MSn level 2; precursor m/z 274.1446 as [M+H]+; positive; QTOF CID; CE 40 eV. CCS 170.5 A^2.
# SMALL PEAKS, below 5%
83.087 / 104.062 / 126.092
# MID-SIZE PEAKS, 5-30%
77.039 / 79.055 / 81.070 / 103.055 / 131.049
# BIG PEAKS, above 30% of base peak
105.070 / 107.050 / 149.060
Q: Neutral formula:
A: C16H19NO3
Q: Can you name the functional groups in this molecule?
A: carboxylic acid, amide, benzene ring
Q: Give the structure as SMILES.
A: O=C(O)Cc1ccc(CNC(=O)C2CC=CCC2)cc1
